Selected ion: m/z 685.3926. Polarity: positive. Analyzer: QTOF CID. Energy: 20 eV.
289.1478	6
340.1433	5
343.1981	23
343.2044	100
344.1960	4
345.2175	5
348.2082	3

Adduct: [2M+H]+
Formula: C20H26N2O3
